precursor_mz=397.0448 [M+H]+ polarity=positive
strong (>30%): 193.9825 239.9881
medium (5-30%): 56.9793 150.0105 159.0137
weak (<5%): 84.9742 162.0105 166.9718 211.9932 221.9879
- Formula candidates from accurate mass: C17H17ClN2O3S2 (+1.5 ppm), C12H18Cl2F3N2O3P (-2.3 ppm), C12H19Cl2FO9 (-3.8 ppm); 119 CHNOPSFCl formulas within 5 ppm
- Which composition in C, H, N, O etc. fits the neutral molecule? C17H17ClN2O3S2
- Product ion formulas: 193.9825 C9H5ClNS+; 84.9742 C3HOS+; 56.9793 C2HS+
- Which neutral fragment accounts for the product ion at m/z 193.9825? C8H13NO3S
- Identify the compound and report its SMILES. C(=O)(c1csc(-c2ccccc2Cl)n1)N1CCSCC1C(=O)OCC
- Which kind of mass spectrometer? Orbitrap ID-X
- CE: NCE 60
